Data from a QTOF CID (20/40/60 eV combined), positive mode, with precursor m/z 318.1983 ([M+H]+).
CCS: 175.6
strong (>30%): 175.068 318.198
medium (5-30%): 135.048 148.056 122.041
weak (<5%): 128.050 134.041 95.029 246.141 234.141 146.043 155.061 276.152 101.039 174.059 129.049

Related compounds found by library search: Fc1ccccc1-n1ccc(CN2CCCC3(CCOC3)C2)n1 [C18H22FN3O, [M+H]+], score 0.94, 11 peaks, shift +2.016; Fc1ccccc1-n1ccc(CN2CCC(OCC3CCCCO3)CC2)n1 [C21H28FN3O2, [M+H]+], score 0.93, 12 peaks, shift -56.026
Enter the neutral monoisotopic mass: 317.1903
Which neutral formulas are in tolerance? C18H24FN3O (+2.2 ppm), C8H22F3N9O (+3.4 ppm), C8H25F2N9S (-3.6 ppm), C18H27N3S (-4.9 ppm), C15H28FN3OS (-8.5 ppm); 16 CHNOPSFCl formulas within 10 ppm
Best-fit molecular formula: C18H24FN3O
What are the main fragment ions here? 175.068 C10H8FN2+; 95.029 C6H4F+
How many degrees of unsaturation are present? 8
What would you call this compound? N-{[1-(2-fluorophenyl)-1H-pyrazol-3-yl]methyl}-N-(propan-2-yl)oxan-4-amine
Proposed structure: CC(C)N(Cc1ccn(-c2ccccc2F)n1)C1CCOCC1
